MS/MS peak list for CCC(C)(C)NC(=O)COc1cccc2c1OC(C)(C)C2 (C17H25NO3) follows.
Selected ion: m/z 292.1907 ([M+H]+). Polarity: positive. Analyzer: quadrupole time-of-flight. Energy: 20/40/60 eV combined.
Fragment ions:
# Major (over 30%)
135.044 [C8H7O2+]	177.091 [C11H13O2+]	222.113 [C12H16NO3+]
# Moderate (5 to 30%)
77.039 [C6H5+]	79.054 [C6H7+]	91.054 [C7H7+]	107.049 [C7H7O+]	119.086 [C9H11+]	147.081 [C10H11O+]	149.060 [C9H9O2+]	292.191 [C17H26NO3+]
# Minor (up to 5%)
123.044 [C7H7O2+]
